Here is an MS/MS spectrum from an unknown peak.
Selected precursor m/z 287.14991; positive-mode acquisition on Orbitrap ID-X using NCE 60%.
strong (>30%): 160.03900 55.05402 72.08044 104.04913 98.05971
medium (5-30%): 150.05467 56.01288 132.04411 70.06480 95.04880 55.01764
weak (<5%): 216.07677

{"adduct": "[M+H]+", "formula": "C15H18N4O2", "smiles": "Cc1noc(-c2ccc(C)c(NC(=O)N3CCCC3)c2)n1"}
